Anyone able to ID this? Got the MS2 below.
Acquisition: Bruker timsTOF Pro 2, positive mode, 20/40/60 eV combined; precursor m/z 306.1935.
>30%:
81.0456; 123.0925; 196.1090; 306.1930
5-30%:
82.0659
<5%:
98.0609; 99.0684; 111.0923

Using [M+H]+, the arithmetic 306.1935 - 1.0073 gives 305.1862 Da for M.
Candidates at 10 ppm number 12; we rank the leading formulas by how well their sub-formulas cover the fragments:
C15H23N5O2 +3.4 ppm, 100%
C10H24ClN9 +6.2 ppm, 100%
C12H24FN5O3 -0.3 ppm, 79%
C13H28N3O3P -2.0 ppm, 79%
C10H21F2N9 -8.4 ppm, 79%
No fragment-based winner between C15H23N5O2 and C10H24ClN9; C15H23N5O2 is assigned (+3.4 ppm, RDBE 7).
Working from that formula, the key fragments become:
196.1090 C9H14N3O2+, loss of C6H10N2
123.0925 C7H11N2+, loss of C8H13N3O2
98.0609 C5H8NO+, loss of C10H16N4O
82.0659 C5H8N+, loss of C10H16N4O2
81.0456 C4H5N2+, loss of C11H19N3O2
Substructure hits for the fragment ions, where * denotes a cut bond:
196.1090 *CN1CC(O)C(Oc2cnn(C)c2)C1
123.0925 *Cc1nccn1C(C)C
98.0609 *CN1CC(*)C(O)C1
81.0456 *c1cnn(C)c1
Compound: CC(C)n1ccnc1CN1CC(O)C(Oc2cnn(C)c2)C1; Formula: C15H23N5O2
